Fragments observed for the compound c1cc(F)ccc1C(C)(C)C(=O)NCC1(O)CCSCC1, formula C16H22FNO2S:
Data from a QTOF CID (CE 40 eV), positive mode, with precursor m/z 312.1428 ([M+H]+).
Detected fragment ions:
strong (>30%): 109.045 137.077
medium (5-30%): 79.054 113.042
weak (<5%): 77.039 130.069
